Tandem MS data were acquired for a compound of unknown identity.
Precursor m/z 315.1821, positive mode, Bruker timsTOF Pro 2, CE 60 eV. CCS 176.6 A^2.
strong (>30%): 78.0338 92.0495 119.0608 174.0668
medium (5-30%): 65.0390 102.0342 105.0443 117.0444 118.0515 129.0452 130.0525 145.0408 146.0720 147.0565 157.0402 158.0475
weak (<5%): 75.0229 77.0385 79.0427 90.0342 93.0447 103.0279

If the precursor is [M+H]+, then M = 315.1821 - 1.0073 = 314.1748 Da.
Against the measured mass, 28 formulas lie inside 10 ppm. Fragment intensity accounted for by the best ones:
C17H22N4O2 +1.7 ppm, 97%
C15H27N2O3P -3.5 ppm, 76%
C12H23ClN8 +4.5 ppm, 75%
C10H19FN10O +6.7 ppm, 71%
C15H21F3N4 +9.5 ppm, 83%
The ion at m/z 145.0408 discriminates the candidates: C17H22N4O2 gives C8H5N2O+, while C15H21F3N4 offers no subformula.
Top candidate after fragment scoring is C17H22N4O2 at +1.7 ppm with RDBE 9.
Assigned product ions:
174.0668 C9H8N3O+, loss of C8H15NO
146.0720 C8H8N3+, loss of C9H15NO2
145.0408 C8H5N2O+, loss of C9H18N2O
130.0525 C8H6N2+, loss of C9H17N2O2
119.0608 C7H7N2+, loss of C10H16N2O2
92.0495 C6H6N+, loss of C11H17N3O2
78.0338 C5H4N+, loss of C12H19N3O2
Pretty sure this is N1(C(=O)c2cn3cc(CN)ccc3n2)CCC(C2(O)CC2)CC1 - formula checks out as C17H22N4O2.
